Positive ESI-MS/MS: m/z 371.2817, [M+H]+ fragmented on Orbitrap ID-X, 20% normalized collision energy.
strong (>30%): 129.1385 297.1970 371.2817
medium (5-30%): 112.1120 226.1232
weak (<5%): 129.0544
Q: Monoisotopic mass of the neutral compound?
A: 370.2733
Q: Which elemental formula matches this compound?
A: C22H34N4O
Q: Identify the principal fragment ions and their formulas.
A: 297.1970 C19H25N2O+; 226.1232 C15H16NO+; 129.1385 C7H17N2+; 112.1120 C7H14N+
Q: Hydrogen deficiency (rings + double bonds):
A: 8
Q: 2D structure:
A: NCCCNCCCCNCCCNC(=O)Cc1cccc2ccccc12
Q: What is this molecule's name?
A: Naspm
